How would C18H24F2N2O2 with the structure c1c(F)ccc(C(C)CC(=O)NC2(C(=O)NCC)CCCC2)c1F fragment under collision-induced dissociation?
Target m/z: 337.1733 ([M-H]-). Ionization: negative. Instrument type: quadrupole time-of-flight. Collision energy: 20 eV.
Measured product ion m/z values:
#,m/z,height
1,137.041,7
2,138.092,3
3,155.120,18
4,178.068,34
5,179.120,15
6,272.109,5
7,317.168,100
8,337.174,23
